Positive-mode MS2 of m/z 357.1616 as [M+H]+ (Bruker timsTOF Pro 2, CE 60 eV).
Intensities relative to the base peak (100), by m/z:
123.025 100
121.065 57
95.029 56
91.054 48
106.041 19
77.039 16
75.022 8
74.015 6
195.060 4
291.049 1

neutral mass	356.1536
precursor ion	C20H22FN2O3+
formula	C20H21FN2O3
groups	amide; methoxy; benzene ring; piperazine; aryl fluoride
smiles	COc1cccc(CC(=O)N2CCN(C(=O)c3cccc(F)c3)CC2)c1
